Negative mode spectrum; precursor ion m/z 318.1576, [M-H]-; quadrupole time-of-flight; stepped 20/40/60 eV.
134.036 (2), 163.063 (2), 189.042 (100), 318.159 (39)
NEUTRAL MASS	319.1644
FORMULA	C15H21N5O3
PRECURSOR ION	C15H20N5O3-
RDBE	8
SMILES	O=C(NCc1nc(-c2ccco2)n[nH]1)N1CCCCC1CCO
